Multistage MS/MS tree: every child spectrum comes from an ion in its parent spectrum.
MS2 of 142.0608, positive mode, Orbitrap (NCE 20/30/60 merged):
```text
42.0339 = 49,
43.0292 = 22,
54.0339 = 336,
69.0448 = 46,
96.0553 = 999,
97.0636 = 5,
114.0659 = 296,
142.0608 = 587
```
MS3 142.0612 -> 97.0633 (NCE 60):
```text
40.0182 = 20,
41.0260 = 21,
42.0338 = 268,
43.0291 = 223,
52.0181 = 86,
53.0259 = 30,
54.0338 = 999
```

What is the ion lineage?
C5H8N3O2+ -(CHO2)-> C4H7N3+
Selected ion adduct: [M+H]+. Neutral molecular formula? C5H7N3O2. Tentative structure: Cn1ncnc1CC(=O)O.
